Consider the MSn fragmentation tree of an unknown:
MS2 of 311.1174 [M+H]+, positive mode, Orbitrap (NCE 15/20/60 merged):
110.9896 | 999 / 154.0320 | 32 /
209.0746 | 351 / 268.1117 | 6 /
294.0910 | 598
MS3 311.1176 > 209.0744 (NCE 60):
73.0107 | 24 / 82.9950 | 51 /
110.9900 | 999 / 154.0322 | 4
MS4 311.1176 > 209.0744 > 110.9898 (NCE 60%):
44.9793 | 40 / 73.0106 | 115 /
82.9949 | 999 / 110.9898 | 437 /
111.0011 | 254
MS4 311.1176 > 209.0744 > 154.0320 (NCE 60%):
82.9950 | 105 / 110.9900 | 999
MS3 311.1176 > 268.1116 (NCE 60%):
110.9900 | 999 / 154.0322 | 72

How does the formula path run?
C13H19N4O3S+ -(C3H6N2O2)-> C10H13N2OS+ -(C5H10N2)-> C5H3OS+
C13H19N4O3S+ -(C3H6N2O2)-> C10H13N2OS+ -(C3H5N)-> C7H8NOS+
C13H19N4O3S+ -(CHNO)-> C12H18N3O2S+
Formula	C13H18N4O3S
Name	{3-[4-(thiophene-3-carbonyl)piperazin-1-yl]propanoyl}urea
Smiles	NC(=O)NC(=O)CCN1CCN(C(=O)c2ccsc2)CC1
